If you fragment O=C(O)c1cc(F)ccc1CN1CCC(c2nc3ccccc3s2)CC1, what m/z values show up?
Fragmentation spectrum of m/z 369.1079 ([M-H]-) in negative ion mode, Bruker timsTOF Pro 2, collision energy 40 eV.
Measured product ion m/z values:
+++ (above 30% of base peak): 95.031,134.007,136.057,148.023,150.072,188.054,325.119
++ (5-30%): 123.014,124.022,134.040,215.065,297.088
